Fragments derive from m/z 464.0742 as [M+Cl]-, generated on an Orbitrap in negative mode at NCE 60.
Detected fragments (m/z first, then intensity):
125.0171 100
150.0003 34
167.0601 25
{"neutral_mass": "429.1042", "formula": "C18H19N7O2S2", "smiles": "CNC(=O)NC(=O)CSc1nnc(CSc2ccc(C)nn2)n1-c1ccccc1"}
